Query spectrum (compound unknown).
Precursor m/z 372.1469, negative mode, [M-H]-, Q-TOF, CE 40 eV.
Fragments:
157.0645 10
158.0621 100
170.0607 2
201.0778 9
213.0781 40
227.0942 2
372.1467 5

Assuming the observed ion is [M-H]-, M is 372.1469 + 1.0073 = 373.1542 Da.
formula_candidates=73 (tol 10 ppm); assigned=C21H19N5O2; error=+0.8 ppm; rdbe=15
Product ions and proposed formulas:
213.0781 C11H9N4O-, loss of C10H9NO
201.0778 C10H9N4O-, loss of C11H9NO
158.0621 C10H8NO-, loss of C11H10N4O
157.0645 C11H9O-, loss of C10H9N5O
Substructure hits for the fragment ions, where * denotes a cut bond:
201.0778 *N(*)C(=O)c1ccc(-c2nnc(C)[nH]2)cc1
Compound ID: 1'-[4-(5-methyl-4H-1,2,4-triazol-3-yl)benzoyl]-1,2-dihydrospiro[indole-3,3'-pyrrolidin]-2-one; molecular formula C21H19N5O2; SMILES Cc1nnc(-c2ccc(C(=O)N3CCC4(C3)C(=O)Nc3ccccc34)cc2)[nH]1
Stereo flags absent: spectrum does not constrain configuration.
